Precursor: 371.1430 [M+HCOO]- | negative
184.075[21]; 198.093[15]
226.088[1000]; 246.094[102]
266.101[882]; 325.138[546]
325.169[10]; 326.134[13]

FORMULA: C16H20F2N2O3
SMILES: NC(=O)CC1(O)CCCN(C(=O)CCc2cccc(F)c2F)C1
INSTRUMENT: Bruker timsTOF Pro 2
COLLISION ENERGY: 20 eV
CCS: 181.2
